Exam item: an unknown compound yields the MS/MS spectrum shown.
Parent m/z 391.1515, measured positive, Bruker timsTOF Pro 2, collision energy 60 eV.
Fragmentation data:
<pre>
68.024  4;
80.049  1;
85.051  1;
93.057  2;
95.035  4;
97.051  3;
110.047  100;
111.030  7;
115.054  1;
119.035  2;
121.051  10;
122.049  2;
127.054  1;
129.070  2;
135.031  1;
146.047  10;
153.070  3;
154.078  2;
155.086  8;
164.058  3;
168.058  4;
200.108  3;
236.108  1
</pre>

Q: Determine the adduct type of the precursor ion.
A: [M+H]+
Q: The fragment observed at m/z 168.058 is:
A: C10H6N3+
Q: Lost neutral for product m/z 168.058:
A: C10H13N3O3
Q: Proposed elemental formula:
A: C20H18N6O3
Q: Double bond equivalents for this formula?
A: 15
Q: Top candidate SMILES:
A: Cc1cccc(Oc2cccc(NC(=O)CCc3nc(-c4nnc[nH]4)no3)c2)c1
